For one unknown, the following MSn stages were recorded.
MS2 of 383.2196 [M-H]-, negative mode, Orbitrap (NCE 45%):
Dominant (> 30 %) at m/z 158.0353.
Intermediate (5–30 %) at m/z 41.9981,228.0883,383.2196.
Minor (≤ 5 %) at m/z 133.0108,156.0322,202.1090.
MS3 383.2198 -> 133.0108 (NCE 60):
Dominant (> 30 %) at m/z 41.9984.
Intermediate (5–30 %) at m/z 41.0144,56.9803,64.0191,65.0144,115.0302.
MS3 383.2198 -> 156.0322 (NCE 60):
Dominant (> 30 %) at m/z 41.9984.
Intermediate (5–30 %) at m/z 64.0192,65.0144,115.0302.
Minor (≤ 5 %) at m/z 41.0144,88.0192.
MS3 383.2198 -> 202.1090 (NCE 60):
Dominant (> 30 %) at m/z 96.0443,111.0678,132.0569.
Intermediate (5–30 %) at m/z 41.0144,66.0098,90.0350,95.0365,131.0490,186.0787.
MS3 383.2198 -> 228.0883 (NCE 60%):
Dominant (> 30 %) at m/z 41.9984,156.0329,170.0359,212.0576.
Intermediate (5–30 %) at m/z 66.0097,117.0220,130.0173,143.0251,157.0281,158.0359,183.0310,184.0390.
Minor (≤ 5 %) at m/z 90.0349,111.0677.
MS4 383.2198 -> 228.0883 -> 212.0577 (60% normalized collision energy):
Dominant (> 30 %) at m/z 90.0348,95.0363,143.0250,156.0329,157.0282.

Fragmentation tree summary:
C20H27N6O2- -(C10H15NO2)-> C10H12N5-
C20H27N6O2- -(C9H17NO)-> C11H10N5O- -(CH4)-> C10H6N5O-
Q: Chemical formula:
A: C20H28N6O2
Q: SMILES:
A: CN(C)c1ncn(-c2cccc(NC(=O)N3CCC(C4CCOCC4)C3)c2)n1
